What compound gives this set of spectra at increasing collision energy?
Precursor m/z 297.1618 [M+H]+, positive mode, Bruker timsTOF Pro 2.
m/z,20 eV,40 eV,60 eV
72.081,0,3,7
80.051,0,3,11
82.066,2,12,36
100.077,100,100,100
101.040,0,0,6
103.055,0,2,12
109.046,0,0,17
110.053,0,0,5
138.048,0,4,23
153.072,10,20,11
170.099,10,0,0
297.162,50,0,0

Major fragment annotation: 153.072 C9H10FO+, 138.048 C8H7FO+, 109.046 C7H6F+, 100.077 C5H10NO+, 82.066 C5H8N+
Suggest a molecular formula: C15H21FN2O3
Report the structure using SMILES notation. COc1ccc(CCNC(=O)C2NCCOC2C)cc1F
Proper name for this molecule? (2R,3S)-N-[2-(3-fluoro-4-methoxyphenyl)ethyl]-2-methylmorpholine-3-carboxamide
